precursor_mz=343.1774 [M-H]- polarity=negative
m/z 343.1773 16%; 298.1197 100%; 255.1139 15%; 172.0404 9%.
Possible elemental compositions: C14H29FO8 (+0.1 ppm), C18H24N4O3 (-0.5 ppm), C17H32Cl2F2 (-0.7 ppm), C10H28N6O5S (+1.4 ppm), C13H30ClFN4OS (+9.8 ppm); 44 CHNOPSFCl formulas within 10 ppm
Molecular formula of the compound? C18H24N4O3
Elemental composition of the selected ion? C18H23N4O3-
Peak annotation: 298.1197 C16H16N3O3-; 255.1139 C15H15N2O2-; 172.0404 C10H6NO2-
Can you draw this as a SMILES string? CN(C)C(=O)NC1CCCN(C(=O)CC2C(=O)Nc3ccccc32)C1
Instrument: Bruker timsTOF Pro 2
Collision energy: 20 eV
Collision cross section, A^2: 182.4
